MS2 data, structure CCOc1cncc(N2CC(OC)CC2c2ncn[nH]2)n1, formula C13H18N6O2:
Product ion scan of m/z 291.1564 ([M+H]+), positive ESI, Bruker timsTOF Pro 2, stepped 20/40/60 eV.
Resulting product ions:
- dominant [above 30% of base peak]: 291.157 [C13H19N6O2+]
- intermediate [5-30%]: 81.045 [C4H5N2+]; 107.057; 108.056 [C5H6N3+]; 117.045; 120.056 [C6H6N3+]; 134.072 [C7H8N3+]; 135.068 [C6H7N4+]; 136.051 [C6H6N3O+]; 144.056 [C8H6N3+]; 162.067 [C8H8N3O+]; 194.093 [C9H12N3O2+]; 263.126 [C11H15N6O2+]
- minor [below 5%]: 80.049 [C5H6N+]; 168.078 [C7H10N3O2+]; 190.098 [C10H12N3O+]; 196.108 [C9H14N3O2+]; 222.124 [C11H16N3O2+]; 231.098 [C10H11N6O+]; 259.131 [C12H15N6O+]
Collision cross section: 168.5
